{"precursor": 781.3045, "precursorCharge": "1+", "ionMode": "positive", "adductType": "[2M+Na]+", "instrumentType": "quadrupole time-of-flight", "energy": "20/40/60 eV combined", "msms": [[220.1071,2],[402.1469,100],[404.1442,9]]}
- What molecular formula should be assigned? C18H25N3O4S
- Total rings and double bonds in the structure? 8
- SMILES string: CC(C)c1nnc(C2CN(S(=O)(=O)CC(C)c3ccccc3)CCO2)o1
